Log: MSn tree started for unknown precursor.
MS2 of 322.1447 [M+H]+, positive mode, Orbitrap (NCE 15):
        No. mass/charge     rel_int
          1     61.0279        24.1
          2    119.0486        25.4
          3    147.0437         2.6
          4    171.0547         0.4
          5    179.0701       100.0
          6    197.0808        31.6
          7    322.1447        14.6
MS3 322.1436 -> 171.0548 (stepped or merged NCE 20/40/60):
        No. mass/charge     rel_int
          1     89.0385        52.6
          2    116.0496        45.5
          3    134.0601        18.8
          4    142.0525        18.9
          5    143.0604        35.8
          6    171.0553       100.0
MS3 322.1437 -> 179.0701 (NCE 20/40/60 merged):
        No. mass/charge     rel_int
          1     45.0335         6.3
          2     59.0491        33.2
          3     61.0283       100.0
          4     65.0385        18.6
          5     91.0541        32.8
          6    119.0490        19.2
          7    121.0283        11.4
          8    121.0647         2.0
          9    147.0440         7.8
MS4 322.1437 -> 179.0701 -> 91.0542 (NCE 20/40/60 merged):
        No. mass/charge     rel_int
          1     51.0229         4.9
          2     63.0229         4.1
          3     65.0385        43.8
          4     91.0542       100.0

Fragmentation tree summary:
C20H20NO3+ -(C10H9N)-> C10H11O3+ -(C3H4O3)-> C7H7+
FORMULA	C20H19NO3
SMILES	c1(OCCOC)ccccc1C(=O)Nc1cccc2ccccc12
